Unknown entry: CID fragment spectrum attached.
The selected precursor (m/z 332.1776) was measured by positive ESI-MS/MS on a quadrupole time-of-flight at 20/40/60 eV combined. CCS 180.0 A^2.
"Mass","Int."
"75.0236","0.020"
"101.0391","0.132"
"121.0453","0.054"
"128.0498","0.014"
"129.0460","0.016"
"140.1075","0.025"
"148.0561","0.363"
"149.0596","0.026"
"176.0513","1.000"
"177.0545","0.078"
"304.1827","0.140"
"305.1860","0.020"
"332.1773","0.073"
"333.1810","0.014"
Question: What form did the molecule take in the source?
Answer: [M+H]+
Question: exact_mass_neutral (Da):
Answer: 331.1696
Question: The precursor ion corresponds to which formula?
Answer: C18H23FN3O2+
Question: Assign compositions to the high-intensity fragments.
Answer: 304.1827 C17H23FN3O+, 176.0513 C10H7FNO+, 148.0561 C9H7FN+
Question: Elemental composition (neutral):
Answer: C18H22FN3O2
Question: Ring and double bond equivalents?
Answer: 9
Question: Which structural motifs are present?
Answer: lactam; tertiary amine; benzene ring; piperazine; aryl fluoride
Question: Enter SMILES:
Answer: CCCC1(C)C(=O)NCCN1Cc1ccc(-c2ncco2)cc1F
